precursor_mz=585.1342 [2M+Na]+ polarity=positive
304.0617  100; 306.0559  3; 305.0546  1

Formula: C13H15NO4S
Instrument: Bruker timsTOF Pro 2
Collision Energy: 40 eV
Ccs: 247.4
